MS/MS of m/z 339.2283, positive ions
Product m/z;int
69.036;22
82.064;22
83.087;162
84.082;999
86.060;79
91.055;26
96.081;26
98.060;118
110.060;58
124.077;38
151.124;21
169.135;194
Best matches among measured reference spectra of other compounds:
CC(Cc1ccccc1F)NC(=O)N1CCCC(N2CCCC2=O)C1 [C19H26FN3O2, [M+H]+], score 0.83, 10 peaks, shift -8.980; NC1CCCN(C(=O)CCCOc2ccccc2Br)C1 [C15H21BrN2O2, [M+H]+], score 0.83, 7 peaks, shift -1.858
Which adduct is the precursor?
[M+H]+
What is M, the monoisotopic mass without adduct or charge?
338.2206
What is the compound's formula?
C18H30N2O4
Calc. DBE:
5
Which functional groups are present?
carboxylic acid, amide, lactam, piperidine
Putative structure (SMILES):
CC(C)CC(C)(CC(=O)O)C(=O)N1CCCC(N2CCCC2=O)C1
Can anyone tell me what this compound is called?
3,5-dimethyl-3-[3-(2-oxopyrrolidin-1-yl)piperidine-1-carbonyl]hexanoic acid
Instrument:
Bruker timsTOF Pro 2
Which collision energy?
60 eV
CCS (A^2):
179.6
